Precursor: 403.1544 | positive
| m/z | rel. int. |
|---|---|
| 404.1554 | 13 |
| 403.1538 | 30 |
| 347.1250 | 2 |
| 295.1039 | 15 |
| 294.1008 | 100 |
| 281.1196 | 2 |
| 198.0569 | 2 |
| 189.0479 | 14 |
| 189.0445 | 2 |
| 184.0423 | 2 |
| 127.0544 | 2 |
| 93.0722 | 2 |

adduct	[M+Na]+
neutral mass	380.1649
formula	C21H21FN4O2
precursor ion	C21H21FN4NaO2+
groups	amide; benzene ring; pyridine; piperidine; pyrazole; aryl fluoride
name	2-({1-[1-(2-fluorophenyl)-1H-pyrazole-3-carbonyl]piperidin-4-yl}oxy)-3-methylpyridine
smiles	c1(C)cccnc1OC1CCN(C(=O)c2ccn(-c3ccccc3F)n2)CC1
instrument	Bruker timsTOF Pro 2
collision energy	40 eV
ccs	198.8
